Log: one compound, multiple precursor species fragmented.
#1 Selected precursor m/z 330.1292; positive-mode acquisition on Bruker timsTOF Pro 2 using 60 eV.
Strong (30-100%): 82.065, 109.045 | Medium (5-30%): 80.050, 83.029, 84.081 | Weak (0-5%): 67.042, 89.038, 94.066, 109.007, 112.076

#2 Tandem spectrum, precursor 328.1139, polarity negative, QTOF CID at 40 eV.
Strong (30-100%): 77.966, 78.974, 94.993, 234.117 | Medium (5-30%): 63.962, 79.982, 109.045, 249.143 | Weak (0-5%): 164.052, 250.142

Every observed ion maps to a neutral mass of 329.1219 from 330.1292 as [M+H]+; 329.1212 from 328.1139 as [M-H]-.
Formula: C14H20FN3O3S
Interpreted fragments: from the [M-H]- precursor, 234.117 C13H15FN2O-; 94.993 H3N2O2S-; 79.982 H2NO2S-; 78.974 HNO2S-; 77.966 NO2S-
Write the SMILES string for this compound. CN(Cc1cccc(F)c1)C(=O)C1CCN(S(N)(=O)=O)CC1
What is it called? N-[(3-fluorophenyl)methyl]-N-methyl-1-sulfamoylpiperidine-4-carboxamide
